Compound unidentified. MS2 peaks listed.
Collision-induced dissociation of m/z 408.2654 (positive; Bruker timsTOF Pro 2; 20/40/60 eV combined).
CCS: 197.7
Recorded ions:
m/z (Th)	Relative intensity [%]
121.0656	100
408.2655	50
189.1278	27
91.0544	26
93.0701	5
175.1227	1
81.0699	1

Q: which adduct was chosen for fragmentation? [M+H]+. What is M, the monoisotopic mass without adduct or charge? 407.2573. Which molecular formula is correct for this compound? C25H33N3O2. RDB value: 11. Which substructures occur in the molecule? amide; methoxy; tertiary amine; benzene ring; pyridine; piperidine. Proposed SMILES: COc1ccccc1C1(C(=O)NC2CCN(Cc3ccncc3)CC2)CCCCC1.
